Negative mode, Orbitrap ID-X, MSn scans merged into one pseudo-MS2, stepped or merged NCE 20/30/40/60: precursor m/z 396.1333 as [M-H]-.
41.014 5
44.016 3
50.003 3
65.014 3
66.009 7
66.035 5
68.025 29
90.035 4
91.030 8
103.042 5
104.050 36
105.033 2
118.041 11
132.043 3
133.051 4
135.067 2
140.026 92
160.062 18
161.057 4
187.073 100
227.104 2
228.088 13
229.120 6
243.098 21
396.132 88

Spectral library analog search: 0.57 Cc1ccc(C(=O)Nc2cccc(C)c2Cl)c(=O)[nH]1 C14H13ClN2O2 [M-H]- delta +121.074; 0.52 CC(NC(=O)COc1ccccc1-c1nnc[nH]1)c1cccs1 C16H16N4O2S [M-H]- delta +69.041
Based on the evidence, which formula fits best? C19H20ClN7O
Major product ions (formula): 187.073 C8H7N6-, 140.026 C7H7ClN-, 104.050 C7H6N-
Structure, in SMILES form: Cc1ccc(NC(=O)C2CCCN(c3ccc(-n4cncn4)nn3)C2)c(Cl)c1
